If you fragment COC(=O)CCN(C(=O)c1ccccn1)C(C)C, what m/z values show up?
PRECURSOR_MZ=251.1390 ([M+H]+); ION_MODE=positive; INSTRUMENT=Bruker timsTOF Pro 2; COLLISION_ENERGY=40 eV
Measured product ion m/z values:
[78.034,100] C5H4N+, [87.044,8] C4H7O2+, [105.045,20] C6H5N2+, [106.029,84] C6H4NO+, [123.056,40] C6H7N2O+, [135.056,40] C7H7N2O+
Collision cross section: 152.9
